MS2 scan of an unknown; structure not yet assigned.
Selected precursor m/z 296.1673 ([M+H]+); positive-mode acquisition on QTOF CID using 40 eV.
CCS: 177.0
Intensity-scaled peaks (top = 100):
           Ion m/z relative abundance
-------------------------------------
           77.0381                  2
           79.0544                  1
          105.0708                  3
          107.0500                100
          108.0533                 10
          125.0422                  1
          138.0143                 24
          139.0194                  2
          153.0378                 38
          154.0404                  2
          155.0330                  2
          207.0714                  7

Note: [M+H]+ assumed; M = 296.1673 - 1.0073 = 295.1600 Da.
For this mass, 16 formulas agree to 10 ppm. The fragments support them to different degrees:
C11H26ClN5S +0.9 ppm, 88%
C16H25NO2S -2.0 ppm, 92%
C13H26FNO3S -5.8 ppm, 85%
Of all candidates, C16H25NO2S explains the product ions best (-2.0 ppm, RDBE 5).
With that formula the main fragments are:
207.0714 C11H13NOS+, loss of C5H13O
153.0378 C8H9OS+, loss of C8H17NO
138.0143 C7H6OS+, loss of C9H20NO
107.0500 C7H7O+, loss of C9H19NOS
The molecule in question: N-[(4-methanesulfinylphenyl)methyl]-2,2,5,5-tetramethyloxolan-3-amine (C16H25NO2S), SMILES CS(=O)c1ccc(CNC2CC(C)(C)OC2(C)C)cc1.
Remember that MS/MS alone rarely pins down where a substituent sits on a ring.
